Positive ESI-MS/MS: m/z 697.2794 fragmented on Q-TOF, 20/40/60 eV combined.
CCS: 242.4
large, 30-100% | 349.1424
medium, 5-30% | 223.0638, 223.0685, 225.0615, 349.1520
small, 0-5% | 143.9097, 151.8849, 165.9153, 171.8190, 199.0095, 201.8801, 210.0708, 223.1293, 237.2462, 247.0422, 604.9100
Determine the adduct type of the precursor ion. [2M+H]+. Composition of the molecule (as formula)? C17H21ClN4O2. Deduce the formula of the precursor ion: C34H43Cl2N8O4+. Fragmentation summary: 349.1424 C17H22ClN4O2+; 223.0638 C11H12ClN2O+. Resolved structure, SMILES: CCCCc1nc(CNc2cc(N3CCCC3=O)ccc2Cl)no1. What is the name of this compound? 1-(3-{[(5-butyl-1,2,4-oxadiazol-3-yl)methyl]amino}-4-chlorophenyl)pyrrolidin-2-one.
